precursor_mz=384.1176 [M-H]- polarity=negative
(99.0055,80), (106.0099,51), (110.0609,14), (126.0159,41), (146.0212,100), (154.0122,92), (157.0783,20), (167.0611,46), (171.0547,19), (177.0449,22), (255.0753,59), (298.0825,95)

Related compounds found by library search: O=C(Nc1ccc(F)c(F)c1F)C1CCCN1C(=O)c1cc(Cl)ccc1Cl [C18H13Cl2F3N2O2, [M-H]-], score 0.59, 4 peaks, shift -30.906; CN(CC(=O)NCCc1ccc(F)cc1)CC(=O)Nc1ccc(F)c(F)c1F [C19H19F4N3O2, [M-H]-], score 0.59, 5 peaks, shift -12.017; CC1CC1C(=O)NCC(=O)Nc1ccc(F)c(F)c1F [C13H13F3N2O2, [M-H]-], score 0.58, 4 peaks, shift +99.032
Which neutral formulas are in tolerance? C17H18F3N3O4 (-0.2 ppm), C13H25FN3O5PS (+3.2 ppm), C11H23N5O8S (-4.8 ppm), C15H18ClF2N7O (+5.0 ppm), C9H23ClF3N7O2S (-6.7 ppm); 122 CHNOPSFCl formulas within 10 ppm
Which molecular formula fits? C17H18F3N3O4
Major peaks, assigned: 255.0753 C12H10F3N2O-, 167.0611 C11H7N2-, 126.0159 C6H2F2N-, 110.0609 C6H8NO-, 106.0099 C6HFN-
What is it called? 5-oxo-1-{1-[3-(trifluoromethyl)pyridine-2-carbonyl]piperidin-4-yl}pyrrolidine-3-carboxylic acid
Elucidated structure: O=C(O)C1CC(=O)N(C2CCN(C(=O)c3ncccc3C(F)(F)F)CC2)C1
Which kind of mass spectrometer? Bruker timsTOF Pro 2
CE: 60 eV
CCS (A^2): 191.9
